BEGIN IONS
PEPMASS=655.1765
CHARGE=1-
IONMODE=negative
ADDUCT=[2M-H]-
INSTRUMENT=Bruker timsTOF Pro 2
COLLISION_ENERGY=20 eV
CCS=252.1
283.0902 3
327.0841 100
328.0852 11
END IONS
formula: C14H20N2O3S2
smiles: C(CN(CC(=O)O)C(=O)C1SCCc2sccc21)N(C)C
